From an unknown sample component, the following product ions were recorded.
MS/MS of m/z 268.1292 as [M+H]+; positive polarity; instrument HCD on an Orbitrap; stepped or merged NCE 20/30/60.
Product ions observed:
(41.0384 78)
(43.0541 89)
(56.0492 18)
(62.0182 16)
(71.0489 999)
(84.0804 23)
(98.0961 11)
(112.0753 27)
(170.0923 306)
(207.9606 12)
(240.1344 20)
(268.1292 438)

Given [M+H]+, one obtains M = 268.1292 - 1.0073 = 267.1219 Da.
How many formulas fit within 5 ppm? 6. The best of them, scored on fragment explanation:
C12H17N3O4 +0.1 ppm, 98%
C10H19F2N3OS +0.9 ppm, 80%
C12H23ClFNS -1.7 ppm, 15%
C7H18ClN7O2 +3.3 ppm, 79%
C9H18FN3O5 -4.2 ppm, 79%
Unlike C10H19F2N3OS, C12H17N3O4 can explain m/z 170.0923, namely as C7H12N3O2+.
Chosen: C12H17N3O4. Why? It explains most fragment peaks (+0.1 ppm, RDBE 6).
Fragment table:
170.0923 C7H12N3O2+, loss of C5H6O2
71.0489 C4H7O+, loss of C8H11N3O3
43.0541 C3H7+, loss of C9H11N3O4
41.0384 C3H5+, loss of C9H13N3O4
Cleaved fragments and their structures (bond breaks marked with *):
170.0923 *N1CCC(c2n[nH]c(=O)o2)CC1
71.0489 *C1CCCO1
Annotation: O=C(C1CCCO1)N1CCC(c2n[nH]c(=O)o2)CC1, C12H17N3O4
